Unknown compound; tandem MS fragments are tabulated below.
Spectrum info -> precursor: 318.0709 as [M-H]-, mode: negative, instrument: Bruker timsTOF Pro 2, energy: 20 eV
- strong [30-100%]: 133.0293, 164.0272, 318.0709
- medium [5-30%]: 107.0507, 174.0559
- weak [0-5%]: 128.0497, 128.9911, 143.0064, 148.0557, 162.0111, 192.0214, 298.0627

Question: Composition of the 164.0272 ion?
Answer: C9H7ClN-
Question: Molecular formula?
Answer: C17H15ClFNO2
Question: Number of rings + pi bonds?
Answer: 10
Question: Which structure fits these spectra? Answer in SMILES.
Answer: O=C(Cc1ccccc1O)NC1CC1c1c(F)cccc1Cl
